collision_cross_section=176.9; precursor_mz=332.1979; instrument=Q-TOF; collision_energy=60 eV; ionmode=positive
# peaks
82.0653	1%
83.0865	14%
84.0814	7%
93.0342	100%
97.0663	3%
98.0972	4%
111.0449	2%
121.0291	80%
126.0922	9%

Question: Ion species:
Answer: [M+H]+
Question: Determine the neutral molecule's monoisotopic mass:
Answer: 331.1896
Question: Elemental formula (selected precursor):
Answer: C18H26N3O3+
Question: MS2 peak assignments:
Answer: 126.0922 C7H12NO+, 121.0291 C7H5O2+, 98.0972 C6H12N+, 97.0663 C6H9O+, 93.0342 C6H5O+, 84.0814 C5H10N+, 83.0865 C6H11+
Question: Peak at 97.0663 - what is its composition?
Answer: C6H9O+
Question: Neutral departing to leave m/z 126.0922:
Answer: C11H14N2O2
Question: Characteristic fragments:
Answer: 84.0814 = tetrahydropyridinium (piperidine type)
Question: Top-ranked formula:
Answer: C18H25N3O3
Question: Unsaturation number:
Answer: 8
Question: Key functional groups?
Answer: amide, phenol, urea, benzene ring, piperidine, piperazine
Question: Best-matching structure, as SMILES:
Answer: CC1CCN(C(=O)N2CCN(C(=O)c3cccc(O)c3)CC2)CC1
